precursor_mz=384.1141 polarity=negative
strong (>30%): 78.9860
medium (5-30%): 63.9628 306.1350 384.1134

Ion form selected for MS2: [M-H]-
From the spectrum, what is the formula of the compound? C18H19N5O3S
Can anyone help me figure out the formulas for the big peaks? 306.1350 C17H16N5O-; 78.9860 CH3O2S-; 63.9628 O2S-
Common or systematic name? 2-methanesulfonyl-N-({[1,2,4]triazolo[4,3-a]pyridin-3-yl}methyl)-1,2,3,4-tetrahydroisoquinoline-3-carboxamide
Connectivity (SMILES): N(Cc1nnc2ccccn12)C(=O)C1Cc2ccccc2CN1S(C)(=O)=O
MS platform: Bruker timsTOF Pro 2
CE: 20 eV
Collision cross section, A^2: 182.3
